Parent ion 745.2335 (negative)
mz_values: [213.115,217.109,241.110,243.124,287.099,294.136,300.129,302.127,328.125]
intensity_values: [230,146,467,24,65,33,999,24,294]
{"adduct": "[2M-H]-", "formula": "C17H19N5O3S", "fragments": "328.125 C16H18N5OS-, 300.129 C15H18N5S-, 217.109 C11H13N4O-, 213.115 C12H13N4-", "smiles": "Cc1cc(C(=O)NCCc2nc(C(=O)O)cs2)c2cnn(C(C)C)c2n1", "instrument": "Bruker timsTOF Pro 2", "collision_energy": "60 eV", "ccs": "269.0"}
